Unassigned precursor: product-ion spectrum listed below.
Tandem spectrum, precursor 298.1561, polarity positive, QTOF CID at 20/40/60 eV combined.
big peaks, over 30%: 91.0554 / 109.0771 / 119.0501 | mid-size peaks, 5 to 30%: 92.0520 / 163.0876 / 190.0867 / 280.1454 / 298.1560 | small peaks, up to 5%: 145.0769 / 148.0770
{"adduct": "[M+H]+", "formula": "C17H19N3O2", "smiles": "Cc1ccccc1C(=O)NCCC(=O)NCc1ccccn1"}
